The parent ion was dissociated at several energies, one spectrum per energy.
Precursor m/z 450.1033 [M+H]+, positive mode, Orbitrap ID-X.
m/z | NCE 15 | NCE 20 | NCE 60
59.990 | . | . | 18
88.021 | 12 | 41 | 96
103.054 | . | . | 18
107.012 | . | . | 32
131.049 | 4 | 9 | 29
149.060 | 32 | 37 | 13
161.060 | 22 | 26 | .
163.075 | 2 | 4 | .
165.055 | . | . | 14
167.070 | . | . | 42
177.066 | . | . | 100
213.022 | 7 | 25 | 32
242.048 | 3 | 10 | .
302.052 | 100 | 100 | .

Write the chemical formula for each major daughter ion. 302.052 C12H16NO4S2+, 242.048 C10H12NO4S+, 213.022 C9H9O4S+, 161.060 C10H9O2+, 149.060 C9H9O2+, 131.049 C9H7O+, 107.012 C6H3O2+, 103.054 C8H7+
Neutral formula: C21H23NO6S2
Annotation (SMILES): C1(c2ccc3c(c2)OCO3)CCN(S(=O)(=O)c2ccc3c(c2)OCCCO3)CCS1
